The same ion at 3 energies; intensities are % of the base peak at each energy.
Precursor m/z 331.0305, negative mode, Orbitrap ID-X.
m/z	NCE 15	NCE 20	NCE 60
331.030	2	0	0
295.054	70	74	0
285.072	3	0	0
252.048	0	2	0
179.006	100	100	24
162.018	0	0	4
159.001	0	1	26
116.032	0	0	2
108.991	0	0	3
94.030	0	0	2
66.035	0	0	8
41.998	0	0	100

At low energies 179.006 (C8HF2N2O-) dominates the spectrum; 41.998 (CNO-) does so at high energies.
- Precursor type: [M+Cl]-
- Assigned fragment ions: 295.054 C10H10F3N2O5-; 179.006 C8HF2N2O-; 159.001 C5HF2N2O2-; 41.998 CNO-
- Which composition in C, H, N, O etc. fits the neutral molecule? C10H11F3N2O5
- Annotation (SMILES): O=c1[nH]c(=O)n(C2CC(O)C(CO)O2)cc1C(F)(F)F
- Give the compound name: Trifluridine
